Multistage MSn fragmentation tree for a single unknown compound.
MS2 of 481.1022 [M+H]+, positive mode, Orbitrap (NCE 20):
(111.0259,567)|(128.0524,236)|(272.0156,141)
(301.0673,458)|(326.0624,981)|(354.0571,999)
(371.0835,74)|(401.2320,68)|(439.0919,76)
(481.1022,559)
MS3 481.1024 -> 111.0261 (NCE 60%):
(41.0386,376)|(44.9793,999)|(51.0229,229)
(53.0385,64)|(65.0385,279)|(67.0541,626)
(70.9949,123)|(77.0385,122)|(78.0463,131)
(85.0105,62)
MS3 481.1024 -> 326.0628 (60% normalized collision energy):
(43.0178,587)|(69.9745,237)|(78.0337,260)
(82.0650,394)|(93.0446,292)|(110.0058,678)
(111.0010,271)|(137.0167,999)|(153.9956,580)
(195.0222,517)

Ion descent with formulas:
C20H25N4O4S3+ -(C14H18N4O4S2)-> C6H7S+
C20H25N4O4S3+ -(C7H9NOS)-> C13H16N3O3S2+
Molecular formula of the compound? C20H24N4O4S3
Please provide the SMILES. c1c(-c2noc(C)n2)sc(C)c1S(=O)(=O)N1CCC(C(=O)NCCc2cccs2)CC1
